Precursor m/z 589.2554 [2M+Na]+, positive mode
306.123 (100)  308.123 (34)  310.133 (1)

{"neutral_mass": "283.1339", "formula": "C15H22ClNO2", "fragments": "306.123 C15H22ClNNaO2+", "instrument": "Bruker timsTOF Pro 2", "collision_energy": "40 eV", "ccs": "231.5"}
